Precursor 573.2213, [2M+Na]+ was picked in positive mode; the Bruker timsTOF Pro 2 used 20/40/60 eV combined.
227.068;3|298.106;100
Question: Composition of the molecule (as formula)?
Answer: C15H17NO4
Question: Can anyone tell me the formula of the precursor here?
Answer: C30H34N2NaO8+
Question: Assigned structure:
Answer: Cc1ccc(C)c2c(C)c(C(=O)NC(C)C(=O)O)oc12
Question: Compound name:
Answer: (2S)-2-[(3,4,7-trimethyl-1-benzofuran-2-yl)formamido]propanoic acid
